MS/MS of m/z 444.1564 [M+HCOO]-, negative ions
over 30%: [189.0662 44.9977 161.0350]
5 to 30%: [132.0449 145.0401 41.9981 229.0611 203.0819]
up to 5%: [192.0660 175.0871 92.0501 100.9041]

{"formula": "C21H22FN3O4", "smiles": "CCn1c(=O)c2ccccc2n(CC(=O)NC(C)c2cc(F)ccc2OC)c1=O", "instrument": "Orbitrap ID-X", "collision_energy": "60% (normalized)"}
